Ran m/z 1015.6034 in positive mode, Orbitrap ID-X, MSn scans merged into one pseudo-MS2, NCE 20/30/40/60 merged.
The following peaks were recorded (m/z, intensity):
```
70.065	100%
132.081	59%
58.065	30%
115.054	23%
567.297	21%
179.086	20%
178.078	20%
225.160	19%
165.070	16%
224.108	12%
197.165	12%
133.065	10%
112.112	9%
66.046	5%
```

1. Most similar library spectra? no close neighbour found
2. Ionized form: [M+H]+
3. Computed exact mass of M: 1014.5943
4. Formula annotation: C58H78N8O8
5. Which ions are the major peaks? 567.297 C34H39N4O4+, 225.160 C12H21N2O2+, 197.165 C11H21N2O+, 70.065 C4H8N+, 58.065 C3H8N+
6. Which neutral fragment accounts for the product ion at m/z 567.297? C24H40N4O4
7. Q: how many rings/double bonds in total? 24
8. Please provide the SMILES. CNC(C)C(=O)NC(C(=O)N1CCCC1C(=O)NC1c2ccccc2CC1OCC#CC#CCOC1Cc2ccccc2C1NC(=O)C1CCCN1C(=O)C(NC(=O)C(C)NC)C1CCCCC1)C1CCCCC1
